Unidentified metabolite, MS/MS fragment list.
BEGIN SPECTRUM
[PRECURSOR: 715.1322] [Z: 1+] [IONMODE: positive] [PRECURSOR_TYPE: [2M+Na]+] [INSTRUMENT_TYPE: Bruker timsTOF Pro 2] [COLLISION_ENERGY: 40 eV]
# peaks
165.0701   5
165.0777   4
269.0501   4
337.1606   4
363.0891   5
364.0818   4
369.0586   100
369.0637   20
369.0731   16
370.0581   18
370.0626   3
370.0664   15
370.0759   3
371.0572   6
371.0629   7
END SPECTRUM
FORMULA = C13H13F3N4O2S
SMILES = O=C(NCCSc1ncn(-c2ccccc2)n1)OCC(F)(F)F
